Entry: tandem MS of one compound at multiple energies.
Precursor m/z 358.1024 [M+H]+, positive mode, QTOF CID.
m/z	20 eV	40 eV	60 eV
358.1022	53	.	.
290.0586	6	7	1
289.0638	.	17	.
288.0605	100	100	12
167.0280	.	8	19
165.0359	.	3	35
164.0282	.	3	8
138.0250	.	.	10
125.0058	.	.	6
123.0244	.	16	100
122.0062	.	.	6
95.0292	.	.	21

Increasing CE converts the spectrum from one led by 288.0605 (C14H11FN3OS+) to one led by 123.0244 (C7H4FO+).
Q: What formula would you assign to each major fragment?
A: 288.0605 C14H11FN3OS+; 123.0244 C7H4FO+; 95.0292 C6H4F+
Q: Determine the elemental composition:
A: C18H16FN3O2S
Q: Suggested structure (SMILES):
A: CCCC(=O)Nc1nc2ccc(NC(=O)c3ccccc3F)cc2s1
Q: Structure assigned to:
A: N-[2-(butyrylamino)-1,3-benzothiazol-6-yl]-2-fluorobenzamide
